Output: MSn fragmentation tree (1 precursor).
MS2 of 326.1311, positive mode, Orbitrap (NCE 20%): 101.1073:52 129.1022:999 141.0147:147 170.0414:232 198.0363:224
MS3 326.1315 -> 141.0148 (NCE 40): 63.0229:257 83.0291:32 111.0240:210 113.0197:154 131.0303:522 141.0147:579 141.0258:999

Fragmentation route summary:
C15H18F2N3O3+ -(C8H15N3O2)-> C7H3F2O+
Question: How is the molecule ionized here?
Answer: [M+H]+
Question: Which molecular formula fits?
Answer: C15H17F2N3O3
Question: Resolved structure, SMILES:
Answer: N1(C)C(=O)CN(C(=O)CNC(=O)c2ccc(F)cc2F)CC1C
